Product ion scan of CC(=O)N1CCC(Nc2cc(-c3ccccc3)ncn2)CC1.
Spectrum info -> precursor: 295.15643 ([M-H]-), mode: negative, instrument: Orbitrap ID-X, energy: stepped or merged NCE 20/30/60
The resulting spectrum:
169.07623:6[C11H9N2-] 170.07123:61[C10H8N3-] 196.08679:10[C12H10N3-] 253.14499:100[C15H17N4-] 295.15512:65[C17H19N4O-]
